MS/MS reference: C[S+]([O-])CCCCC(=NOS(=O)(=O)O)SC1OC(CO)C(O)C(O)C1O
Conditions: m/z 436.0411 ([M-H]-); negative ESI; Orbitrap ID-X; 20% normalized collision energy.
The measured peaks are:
95.952,37
96.960,259
178.018,50
372.041,201
436.039,999
